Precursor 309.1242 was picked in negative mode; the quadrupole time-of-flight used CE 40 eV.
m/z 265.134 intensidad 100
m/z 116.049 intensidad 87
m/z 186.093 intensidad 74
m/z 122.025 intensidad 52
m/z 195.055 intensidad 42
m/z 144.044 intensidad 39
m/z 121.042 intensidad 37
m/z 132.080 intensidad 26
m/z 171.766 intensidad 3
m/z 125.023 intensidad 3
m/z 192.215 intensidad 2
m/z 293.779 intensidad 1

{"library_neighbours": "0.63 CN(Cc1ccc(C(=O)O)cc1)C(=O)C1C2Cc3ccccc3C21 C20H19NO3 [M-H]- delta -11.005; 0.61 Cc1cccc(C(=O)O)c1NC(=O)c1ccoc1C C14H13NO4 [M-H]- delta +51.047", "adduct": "[M-H]-", "candidate_formulas": "C18H18N2O3 (-0.9 ppm), C16H17F3N2O (+7.0 ppm), C13H24FO5P (-9.9 ppm); 40 CHNOPSFCl formulas within 10 ppm", "formula": "C18H18N2O3", "precursor_ion": "C18H17N2O3-", "smiles": "C1CCCN(C(=O)c2cncc(C(=O)O)c2)c2ccccc2C1", "name": "5-(1,2,3,4,5,6-hexahydro-1-benzazocine-1-carbonyl)pyridine-3-carboxylic acid"}
